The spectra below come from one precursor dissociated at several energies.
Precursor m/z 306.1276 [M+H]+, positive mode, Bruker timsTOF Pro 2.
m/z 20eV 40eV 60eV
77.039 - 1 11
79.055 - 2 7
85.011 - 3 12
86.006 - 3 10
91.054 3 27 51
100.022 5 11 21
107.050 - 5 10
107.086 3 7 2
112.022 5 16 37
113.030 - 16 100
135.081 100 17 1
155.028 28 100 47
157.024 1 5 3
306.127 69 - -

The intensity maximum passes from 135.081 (C9H11O+) at low energy to 113.030 (C5H7NS+) at high energy.
1. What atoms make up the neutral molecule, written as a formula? C15H19N3O2S
2. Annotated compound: 1-[(2-ethoxyphenyl)methyl]-3-[(4-methyl-1,3-thiazol-5-yl)methyl]urea
3. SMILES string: CCOc1ccccc1CNC(=O)NCc1scnc1C
